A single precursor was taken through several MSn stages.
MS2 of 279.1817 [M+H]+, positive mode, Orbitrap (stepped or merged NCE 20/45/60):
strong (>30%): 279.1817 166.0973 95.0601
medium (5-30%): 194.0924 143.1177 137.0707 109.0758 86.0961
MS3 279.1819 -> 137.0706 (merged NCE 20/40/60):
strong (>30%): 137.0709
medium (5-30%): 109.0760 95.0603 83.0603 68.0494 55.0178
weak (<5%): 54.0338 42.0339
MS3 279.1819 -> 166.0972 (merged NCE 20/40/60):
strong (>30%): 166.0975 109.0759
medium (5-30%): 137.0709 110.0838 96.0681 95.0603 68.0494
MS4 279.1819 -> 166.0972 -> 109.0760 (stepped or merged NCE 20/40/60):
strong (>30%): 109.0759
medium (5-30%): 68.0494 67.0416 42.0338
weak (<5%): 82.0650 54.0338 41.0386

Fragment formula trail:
C14H23N4O2+ -(C7H14N2O)-> C7H9N2O+
C14H23N4O2+ -(C6H11NO)-> C8H12N3O+ -(C2H3NO)-> C6H9N2+
Based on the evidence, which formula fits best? C14H22N4O2
Which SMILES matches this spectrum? O=C(CNC(=O)CCc1cncn1C)N1CCCCC1
